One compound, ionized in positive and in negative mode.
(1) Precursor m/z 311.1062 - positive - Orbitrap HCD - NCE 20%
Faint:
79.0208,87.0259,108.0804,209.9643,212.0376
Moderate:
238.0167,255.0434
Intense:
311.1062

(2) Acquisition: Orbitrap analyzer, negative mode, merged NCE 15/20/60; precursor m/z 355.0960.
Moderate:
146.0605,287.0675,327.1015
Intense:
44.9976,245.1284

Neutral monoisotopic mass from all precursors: 310.0989 from 311.1062 as [M+H]+; 310.0978 from 355.0960 as [M+HCOO]-.
Question: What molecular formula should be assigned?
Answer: C14H18N2O4S
Question: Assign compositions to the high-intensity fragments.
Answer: from the [M+H]+ precursor, 255.0434 C10H11N2O4S+; 238.0167 C10H8NO4S+
Question: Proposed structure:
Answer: c1(C(=O)NCC(C)C)cccc(N2C(=O)CCS2(=O)=O)c1
